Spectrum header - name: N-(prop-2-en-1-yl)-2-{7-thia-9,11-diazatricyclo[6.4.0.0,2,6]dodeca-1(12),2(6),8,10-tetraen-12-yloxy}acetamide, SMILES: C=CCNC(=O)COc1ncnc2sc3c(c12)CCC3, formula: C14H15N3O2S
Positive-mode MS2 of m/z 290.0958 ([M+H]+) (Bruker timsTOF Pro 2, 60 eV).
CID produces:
<mass>77.0388 97.0116 104.0502 111.0265 121.0117 122.0070 123.0271 138.0380 147.0013 148.0220 150.0372 166.0327 175.0330 176.0168 177.0490 193.0433</mass>
<rel>46 8 96 17 17 33 8 23 9 21 15 61 100 18 7 61</rel>
